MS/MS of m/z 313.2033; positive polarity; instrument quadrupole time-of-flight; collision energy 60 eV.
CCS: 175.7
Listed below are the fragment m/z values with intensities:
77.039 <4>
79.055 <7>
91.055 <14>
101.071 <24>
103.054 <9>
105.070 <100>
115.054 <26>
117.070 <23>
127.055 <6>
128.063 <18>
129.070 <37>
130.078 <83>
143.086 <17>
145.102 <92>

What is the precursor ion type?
[M+H]+
Monoisotopic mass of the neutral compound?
312.1950
Which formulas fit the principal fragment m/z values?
145.102 C11H13+; 130.078 C10H10+; 129.070 C10H9+; 128.063 C10H8+; 117.070 C9H9+; 115.054 C9H7+; 105.070 C8H9+; 101.071 C4H9N2O+
Write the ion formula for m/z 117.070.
C9H9+
Molecular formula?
C18H24N4O
Connectivity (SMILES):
Cc1ccc2c(c1)C(NC(=O)NCCCn1ccnc1)C(C)C2
